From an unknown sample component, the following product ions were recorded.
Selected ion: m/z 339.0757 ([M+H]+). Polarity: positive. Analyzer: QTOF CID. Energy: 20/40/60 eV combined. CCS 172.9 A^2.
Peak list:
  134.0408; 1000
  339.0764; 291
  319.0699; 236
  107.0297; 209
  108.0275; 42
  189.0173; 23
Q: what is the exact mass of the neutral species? 338.0678. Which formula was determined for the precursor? C16H11F4N2O2+. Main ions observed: 319.0699 C16H10F3N2O2+. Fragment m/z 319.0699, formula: C16H10F3N2O2+. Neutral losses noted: FH (hydrogen fluoride) to 319.0699. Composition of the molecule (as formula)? C16H10F4N2O2. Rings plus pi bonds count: 11. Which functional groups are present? amide; nitrile; benzene ring; trifluoromethyl; aryl fluoride. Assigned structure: N#Cc1ccc(CNC(=O)c2ccccc2OC(F)(F)F)c(F)c1.
